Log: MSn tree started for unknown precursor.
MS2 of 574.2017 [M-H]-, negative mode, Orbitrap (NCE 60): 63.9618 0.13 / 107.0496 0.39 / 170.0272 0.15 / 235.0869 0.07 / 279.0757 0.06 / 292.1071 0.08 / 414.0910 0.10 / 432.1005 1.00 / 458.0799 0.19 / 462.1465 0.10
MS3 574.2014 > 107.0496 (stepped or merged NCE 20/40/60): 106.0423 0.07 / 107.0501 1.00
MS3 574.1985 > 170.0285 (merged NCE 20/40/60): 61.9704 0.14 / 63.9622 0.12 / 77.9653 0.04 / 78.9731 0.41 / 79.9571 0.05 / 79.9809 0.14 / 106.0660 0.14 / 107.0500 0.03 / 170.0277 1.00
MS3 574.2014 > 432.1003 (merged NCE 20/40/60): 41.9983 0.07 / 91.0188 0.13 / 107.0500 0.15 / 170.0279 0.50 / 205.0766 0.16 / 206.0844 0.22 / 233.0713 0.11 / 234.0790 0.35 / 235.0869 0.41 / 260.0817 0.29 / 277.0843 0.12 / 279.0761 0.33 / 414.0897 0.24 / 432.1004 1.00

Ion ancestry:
C31H32N3O6S- -(C24H25N3O5S)-> C7H7O-
C31H32N3O6S- -(C24H24N2O4)-> C7H8NO2S-
formula: C31H33N3O6S
smiles: COc1cc(C(=O)NS(=O)(=O)c2ccccc2C)ccc1Cc1cn(C)c2ccc(NC(=O)OC3CCCC3)cc12
name: zafirlukast
